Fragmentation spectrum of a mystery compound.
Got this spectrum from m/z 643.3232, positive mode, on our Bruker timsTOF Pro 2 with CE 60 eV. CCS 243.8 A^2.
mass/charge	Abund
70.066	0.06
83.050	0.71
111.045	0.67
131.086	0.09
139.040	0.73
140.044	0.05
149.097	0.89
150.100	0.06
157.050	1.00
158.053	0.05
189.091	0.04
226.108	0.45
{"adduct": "[2M+H]+", "formula": "C17H23NO5", "smiles": "c1(CC)ccc(C2CCCN2C(=O)C2=CC(O)C(O)C(O)C2)o1", "name": "(1R,2S,3R)-5-[2-(5-ethylfuran-2-yl)pyrrolidine-1-carbonyl]cyclohex-4-ene-1,2,3-triol"}
